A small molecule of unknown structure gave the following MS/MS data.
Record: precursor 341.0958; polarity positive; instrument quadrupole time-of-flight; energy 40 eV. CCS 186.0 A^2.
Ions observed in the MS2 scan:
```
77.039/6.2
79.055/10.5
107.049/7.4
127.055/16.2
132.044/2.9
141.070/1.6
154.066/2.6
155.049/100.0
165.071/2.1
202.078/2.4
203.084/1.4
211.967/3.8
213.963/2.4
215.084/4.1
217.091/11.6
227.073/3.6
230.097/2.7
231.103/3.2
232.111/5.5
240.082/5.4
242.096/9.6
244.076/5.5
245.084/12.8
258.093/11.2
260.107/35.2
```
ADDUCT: [M+H]+
DIAGNOSTIC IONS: 77.039 = phenyl
FORMULA: C18H16N2O3S
SMILES: Cc1ccc(NC(=O)c2ccc3ccccc3c2)cc1S(N)(=O)=O
